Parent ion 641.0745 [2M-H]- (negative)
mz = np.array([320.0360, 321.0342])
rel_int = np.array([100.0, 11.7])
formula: C13H11N3O5S
instrument: Bruker timsTOF Pro 2
collision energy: 20 eV
ccs: 263.5
